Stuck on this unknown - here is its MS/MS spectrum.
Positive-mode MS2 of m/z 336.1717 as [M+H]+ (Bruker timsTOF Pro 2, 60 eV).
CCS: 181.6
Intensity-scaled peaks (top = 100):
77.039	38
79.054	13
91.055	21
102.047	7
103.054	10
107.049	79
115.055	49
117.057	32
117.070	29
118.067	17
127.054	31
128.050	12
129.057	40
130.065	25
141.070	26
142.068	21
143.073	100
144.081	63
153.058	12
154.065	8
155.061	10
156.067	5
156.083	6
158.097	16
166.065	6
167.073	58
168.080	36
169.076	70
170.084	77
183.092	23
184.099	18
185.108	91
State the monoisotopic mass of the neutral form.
335.1634
What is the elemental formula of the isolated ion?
C20H22N3O2+
Dominant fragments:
185.108 C12H13N2+; 170.084 C11H10N2+; 169.076 C11H9N2+; 168.080 C12H10N+; 167.073 C12H9N+; 129.057 C9H7N+; 107.049 C7H7O+; 77.039 C6H5+
Neutral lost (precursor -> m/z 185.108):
C8H9NO2
Informative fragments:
91.055 = benzyl/tropylium; 77.039 = phenyl
Which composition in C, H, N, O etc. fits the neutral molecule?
C20H21N3O2
Molecule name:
N-{[2-(3,5-dimethyl-1H-pyrazol-1-yl)phenyl]methyl}-2-(3-hydroxyphenyl)acetamide
Structure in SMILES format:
Cc1cc(C)n(-c2ccccc2CNC(=O)Cc2cccc(O)c2)n1
